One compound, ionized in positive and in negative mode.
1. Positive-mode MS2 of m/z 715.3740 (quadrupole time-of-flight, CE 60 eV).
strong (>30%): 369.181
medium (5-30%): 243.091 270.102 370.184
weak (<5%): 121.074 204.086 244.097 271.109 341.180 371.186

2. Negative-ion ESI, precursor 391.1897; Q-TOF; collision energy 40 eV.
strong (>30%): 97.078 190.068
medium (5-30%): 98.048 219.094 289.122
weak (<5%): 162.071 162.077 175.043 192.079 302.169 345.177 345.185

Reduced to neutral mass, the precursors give 346.1924 from 715.3740 as [2M+Na]+; 346.1915 from 391.1897 as [M+HCOO]-.
Formula	C17H23FN6O
Fragments	from the [2M+Na]+ precursor, 369.181 C17H23FN6NaO+, 243.091 C12H13FN2NaO+, 204.086 C7H11N5NaO+, 121.074 C5H10N2Na+
Smiles	CCCCn1nnnc1CNC(=O)NCC1(c2cccc(F)c2)CC1
